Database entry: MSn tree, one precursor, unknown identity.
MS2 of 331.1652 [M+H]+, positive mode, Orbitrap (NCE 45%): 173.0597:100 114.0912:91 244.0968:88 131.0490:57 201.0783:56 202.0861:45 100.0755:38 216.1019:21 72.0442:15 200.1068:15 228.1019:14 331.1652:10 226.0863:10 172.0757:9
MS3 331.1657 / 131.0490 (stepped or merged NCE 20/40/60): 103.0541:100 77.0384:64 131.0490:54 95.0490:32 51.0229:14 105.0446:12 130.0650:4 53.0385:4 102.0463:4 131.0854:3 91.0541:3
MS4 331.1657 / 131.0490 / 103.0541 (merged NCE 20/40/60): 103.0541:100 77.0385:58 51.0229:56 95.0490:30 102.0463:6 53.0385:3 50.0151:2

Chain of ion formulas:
C18H23N2O4+, minus C9H16N2O3 gives C9H7O+, minus CO gives C8H7+
Question: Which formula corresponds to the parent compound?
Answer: C18H22N2O4
Question: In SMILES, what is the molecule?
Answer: CC(=O)C1=C(O)C(=O)N(CCN2CCOCC2)C1c1ccccc1
Question: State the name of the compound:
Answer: 4-Acetyl-3-hydroxy-1-(2-morpholin-4-yl-ethyl)-5-phenyl-1,5-dihydro-pyrrol-2-one
